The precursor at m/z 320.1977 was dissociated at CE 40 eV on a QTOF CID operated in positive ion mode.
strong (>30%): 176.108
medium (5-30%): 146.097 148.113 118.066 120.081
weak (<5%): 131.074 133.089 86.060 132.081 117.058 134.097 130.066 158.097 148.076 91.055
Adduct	[M+H]+
Neutral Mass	319.1896
Precursor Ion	C17H26N3O3+
Fragments	176.108 C11H14NO+; 148.113 C10H14N+; 146.097 C10H12N+
Formula	C17H25N3O3
Rdbe	7
Groups	amide; alcohol; secondary amine; aniline nitrogen; benzene ring; morpholine; pyrrolidine
Smiles	c1(N2CCOCC2)ccccc1CN(C)C(=O)C1CC(O)CN1
